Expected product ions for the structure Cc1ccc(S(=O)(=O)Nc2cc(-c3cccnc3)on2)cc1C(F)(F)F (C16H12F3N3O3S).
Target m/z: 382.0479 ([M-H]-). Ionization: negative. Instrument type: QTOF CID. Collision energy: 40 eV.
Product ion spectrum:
117.046 7
159.043 100
175.038 4
207.010 3
223.005 39
382.050 6
CCS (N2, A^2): 182.9
